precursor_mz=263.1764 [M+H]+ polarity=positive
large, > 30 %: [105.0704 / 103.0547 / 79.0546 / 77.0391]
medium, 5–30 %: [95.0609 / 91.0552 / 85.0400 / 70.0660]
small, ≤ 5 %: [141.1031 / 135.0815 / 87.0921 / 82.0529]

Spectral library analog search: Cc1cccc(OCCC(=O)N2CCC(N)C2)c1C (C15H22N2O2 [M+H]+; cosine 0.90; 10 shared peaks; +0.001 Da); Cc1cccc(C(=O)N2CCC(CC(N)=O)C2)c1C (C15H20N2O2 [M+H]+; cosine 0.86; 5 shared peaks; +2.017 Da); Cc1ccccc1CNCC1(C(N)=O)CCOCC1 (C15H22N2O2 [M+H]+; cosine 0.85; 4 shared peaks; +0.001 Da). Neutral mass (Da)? 262.1681. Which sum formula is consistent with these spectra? C15H22N2O2. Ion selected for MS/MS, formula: C15H23N2O2+. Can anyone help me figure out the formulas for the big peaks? 105.0704 C8H9+, 103.0547 C8H7+, 95.0609 C5H7N2+, 91.0552 C7H7+, 85.0400 C3H5N2O+, 79.0546 C6H7+, 77.0391 C6H5+, 70.0660 C4H8N+. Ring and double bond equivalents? 6. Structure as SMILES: Cc1ccc(OCCC(=O)N2CCC(N)C2)c(C)c1. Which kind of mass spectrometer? Bruker timsTOF Pro 2. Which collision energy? 60 eV.
